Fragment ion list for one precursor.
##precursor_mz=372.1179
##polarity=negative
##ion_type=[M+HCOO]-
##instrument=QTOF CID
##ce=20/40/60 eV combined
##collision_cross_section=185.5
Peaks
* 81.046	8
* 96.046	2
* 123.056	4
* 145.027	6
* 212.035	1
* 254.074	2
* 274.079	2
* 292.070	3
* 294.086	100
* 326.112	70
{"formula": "C15H16F3N3O2", "smiles": "COCC(NC(=O)c1cnn(C)c1)c1cccc(C(F)(F)F)c1"}
